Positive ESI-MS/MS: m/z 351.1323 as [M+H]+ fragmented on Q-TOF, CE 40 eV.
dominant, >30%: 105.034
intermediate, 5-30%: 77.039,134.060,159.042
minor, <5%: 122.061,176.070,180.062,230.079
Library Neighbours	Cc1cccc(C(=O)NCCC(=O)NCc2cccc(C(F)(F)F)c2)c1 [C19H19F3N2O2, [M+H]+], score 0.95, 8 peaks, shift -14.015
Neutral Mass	350.1242
Candidate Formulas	C18H17F3N2O2 (+2.3 ppm), C16H22F3O3P (-2.4 ppm), C8H24ClFN8S2 (+3.5 ppm), C12H19FN4O7 (+3.6 ppm), C17H19FN2O5 (-7.9 ppm); 90 CHNOPSFCl formulas within 10 ppm
Formula	C18H17F3N2O2
Smiles	O=C(CCNC(=O)c1ccccc1)NCc1cccc(C(F)(F)F)c1
Name	3-(phenylformamido)-N-{[3-(trifluoromethyl)phenyl]methyl}propanamide
